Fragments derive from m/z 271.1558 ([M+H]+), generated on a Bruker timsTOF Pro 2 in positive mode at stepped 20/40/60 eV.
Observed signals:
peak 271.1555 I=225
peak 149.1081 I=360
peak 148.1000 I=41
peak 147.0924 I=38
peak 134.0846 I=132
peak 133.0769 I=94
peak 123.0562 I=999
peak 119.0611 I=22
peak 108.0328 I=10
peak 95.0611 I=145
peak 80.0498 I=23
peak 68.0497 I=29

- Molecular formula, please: C15H18N4O
- What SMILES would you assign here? C1CN(C)c2ccccc2N1C(=O)c1c[nH]c(CC)n1
- Can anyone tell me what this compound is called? 1-(2-ethyl-1H-imidazole-4-carbonyl)-4-methyl-1,2,3,4-tetrahydroquinoxaline
